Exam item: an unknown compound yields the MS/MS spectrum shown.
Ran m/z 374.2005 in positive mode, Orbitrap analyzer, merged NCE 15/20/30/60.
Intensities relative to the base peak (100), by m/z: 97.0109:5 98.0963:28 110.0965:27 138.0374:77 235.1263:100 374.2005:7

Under [M+H]+, neutral M equals 374.2005 - 1.0073 = 373.1932 Da.
5 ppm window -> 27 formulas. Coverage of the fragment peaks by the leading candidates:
C18H29ClFN3O2 0.0 ppm, 65%
C19H27N5OS -1.1 ppm, 100%
C16H28FN5O2S -4.2 ppm, 100%
Tied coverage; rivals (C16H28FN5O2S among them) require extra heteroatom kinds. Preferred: C19H27N5OS, -1.1 ppm, RDBE 9.
So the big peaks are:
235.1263 C13H19N2S+, loss of C6H9N3O
138.0374 C7H8NS+, loss of C12H20N4O
110.0965 C7H12N+, loss of C12H16N4OS
98.0963 C6H12N+, loss of C13H16N4OS
Result: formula C19H27N5OS, SMILES COc1nccnc1N(C)CC1CCN(Cc2nc3c(s2)CCC3)CC1
